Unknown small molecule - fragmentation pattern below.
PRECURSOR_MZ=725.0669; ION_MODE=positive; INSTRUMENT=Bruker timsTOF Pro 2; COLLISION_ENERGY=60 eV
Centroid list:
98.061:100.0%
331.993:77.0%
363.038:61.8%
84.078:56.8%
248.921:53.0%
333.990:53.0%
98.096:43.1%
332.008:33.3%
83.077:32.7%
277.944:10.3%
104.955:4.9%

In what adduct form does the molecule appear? [2M+H]+. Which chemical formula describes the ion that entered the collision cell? C26H39Br2N4O6S2+. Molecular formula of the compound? C13H19BrN2O3S. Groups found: methoxy, secondary amine, sulfonamide, benzene ring, piperidine, aryl bromide. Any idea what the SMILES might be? CNC1CCCN(S(=O)(=O)c2cc(Br)ccc2OC)C1.
